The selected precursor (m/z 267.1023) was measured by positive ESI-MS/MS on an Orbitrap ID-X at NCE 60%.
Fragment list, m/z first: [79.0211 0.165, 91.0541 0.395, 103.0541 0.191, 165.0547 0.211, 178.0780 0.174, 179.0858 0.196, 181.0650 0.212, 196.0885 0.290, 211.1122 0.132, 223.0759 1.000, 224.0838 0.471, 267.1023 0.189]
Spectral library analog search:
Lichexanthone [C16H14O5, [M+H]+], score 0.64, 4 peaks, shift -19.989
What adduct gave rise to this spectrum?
[M+H]+
Provide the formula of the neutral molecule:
C17H14O3
Which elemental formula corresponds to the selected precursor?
C17H15O3+
Structural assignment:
c1(-c2ccccc2)coc2cc(OC)cc(C)c2c1=O
What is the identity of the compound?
5-Methyl-7-methoxyisoflavone
